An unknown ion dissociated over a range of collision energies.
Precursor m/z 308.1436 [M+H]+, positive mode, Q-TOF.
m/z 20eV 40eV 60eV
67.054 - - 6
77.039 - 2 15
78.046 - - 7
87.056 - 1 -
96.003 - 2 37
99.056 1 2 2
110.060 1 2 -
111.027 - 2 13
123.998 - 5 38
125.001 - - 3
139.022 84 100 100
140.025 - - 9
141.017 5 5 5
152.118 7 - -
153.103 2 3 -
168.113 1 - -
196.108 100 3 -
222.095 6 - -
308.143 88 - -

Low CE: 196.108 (C9H14N3O2+) most intense. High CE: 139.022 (C7H7OS+) most intense.
{"fragments": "196.108 C9H14N3O2+; 139.022 C7H7OS+; 111.027 C6H7S+; 96.003 C5H4S+; 77.039 C6H5+", "formula": "C15H21N3O2S", "name": "1-[1-(5-ethylthiophene-2-carbonyl)piperidin-3-yl]imidazolidin-2-one", "smiles": "CCc1ccc(C(=O)N2CCCC(N3CCNC3=O)C2)s1"}
